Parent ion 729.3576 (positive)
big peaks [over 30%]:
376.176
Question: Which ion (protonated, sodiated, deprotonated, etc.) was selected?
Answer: [2M+Na]+
Question: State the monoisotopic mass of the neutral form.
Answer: 353.1852
Question: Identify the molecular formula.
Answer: C19H23N5O2
Question: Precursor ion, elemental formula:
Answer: C38H46N10NaO4+
Question: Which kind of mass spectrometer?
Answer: Bruker timsTOF Pro 2
Question: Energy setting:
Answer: 60 eV
Question: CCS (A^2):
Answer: 257.6
